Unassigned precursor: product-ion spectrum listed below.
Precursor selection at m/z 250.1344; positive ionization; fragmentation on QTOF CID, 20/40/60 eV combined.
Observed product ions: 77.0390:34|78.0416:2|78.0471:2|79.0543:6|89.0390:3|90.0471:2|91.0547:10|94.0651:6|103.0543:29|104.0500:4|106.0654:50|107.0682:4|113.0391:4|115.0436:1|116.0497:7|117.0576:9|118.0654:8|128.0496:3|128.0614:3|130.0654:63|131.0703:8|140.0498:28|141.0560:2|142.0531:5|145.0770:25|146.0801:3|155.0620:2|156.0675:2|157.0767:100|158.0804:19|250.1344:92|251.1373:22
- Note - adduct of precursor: [M+H]+
- So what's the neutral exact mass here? 249.1266
- Precursor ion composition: C16H16N3+
- Which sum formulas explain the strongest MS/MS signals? 157.0767 C10H9N2+, 145.0770 C9H9N2+, 140.0498 C10H6N+, 106.0654 C7H8N+, 94.0651 C6H8N+, 91.0547 C7H7+, 79.0543 C6H7+, 77.0390 C6H5+
- Notable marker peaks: 77.0390 = phenyl
- What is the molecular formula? C16H15N3
- Unsaturation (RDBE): 11
- Give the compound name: N-[(3-phenyl-1H-pyrazol-4-yl)methyl]aniline
- Compound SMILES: c1ccc(NCc2c[nH]nc2-c2ccccc2)cc1
